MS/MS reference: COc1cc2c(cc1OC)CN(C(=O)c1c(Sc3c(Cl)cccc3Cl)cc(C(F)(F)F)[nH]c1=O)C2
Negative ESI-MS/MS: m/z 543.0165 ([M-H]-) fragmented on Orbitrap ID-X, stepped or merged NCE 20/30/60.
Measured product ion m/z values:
144.9613 11
147.0328 3
162.0559 3
176.9336 54
193.9886 8
219.9680 28
301.9656 3
329.9595 4
348.0353 3
363.0582 9
397.0449 4
456.0404 2
507.0381 9
543.0146 100
